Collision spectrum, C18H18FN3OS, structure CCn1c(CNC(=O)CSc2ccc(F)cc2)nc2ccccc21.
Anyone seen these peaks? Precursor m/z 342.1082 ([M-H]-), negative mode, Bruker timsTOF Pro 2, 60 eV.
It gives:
95.031:0.17 "C6H4F-" / 117.046:0.13 "C7H5N2-" / 127.003:1.00 "C6H4FS-"
